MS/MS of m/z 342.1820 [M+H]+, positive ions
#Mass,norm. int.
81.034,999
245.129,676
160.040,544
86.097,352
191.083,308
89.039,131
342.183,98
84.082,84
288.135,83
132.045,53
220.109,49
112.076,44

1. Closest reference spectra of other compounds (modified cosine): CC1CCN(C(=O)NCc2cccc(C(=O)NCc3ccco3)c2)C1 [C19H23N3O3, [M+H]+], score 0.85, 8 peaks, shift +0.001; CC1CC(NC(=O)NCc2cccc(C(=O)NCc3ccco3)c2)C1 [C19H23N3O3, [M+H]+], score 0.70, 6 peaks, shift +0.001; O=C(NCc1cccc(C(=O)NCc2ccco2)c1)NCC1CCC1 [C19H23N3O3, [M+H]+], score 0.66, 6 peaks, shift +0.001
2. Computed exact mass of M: 341.1739
3. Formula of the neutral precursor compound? C19H23N3O3
4. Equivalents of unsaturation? 10
5. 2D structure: CN(C(=O)NCc1cccc(C(=O)NCc2ccco2)c1)C1CCC1
6. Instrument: Bruker timsTOF Pro 2
7. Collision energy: stepped 20/40/60 eV
8. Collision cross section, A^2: 189.4
